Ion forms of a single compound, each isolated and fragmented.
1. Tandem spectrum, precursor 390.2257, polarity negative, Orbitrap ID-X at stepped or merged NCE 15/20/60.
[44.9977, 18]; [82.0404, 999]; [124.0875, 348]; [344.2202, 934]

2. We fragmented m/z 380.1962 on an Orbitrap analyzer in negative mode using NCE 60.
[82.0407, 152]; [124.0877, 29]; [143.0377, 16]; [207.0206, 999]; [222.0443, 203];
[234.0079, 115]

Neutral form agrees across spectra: 345.2275 from 390.2257 as [M+HCOO]-, 345.2268 from 380.1962 as [M+Cl]-.
- Provide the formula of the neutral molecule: C17H27N7O
- Which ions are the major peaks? from the [M+Cl]- precursor, 82.0407 C3H4N3-
- What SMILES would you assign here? CCCn1nccc1NC(=O)NC1CCCN(c2cc(C)nn2C)C1
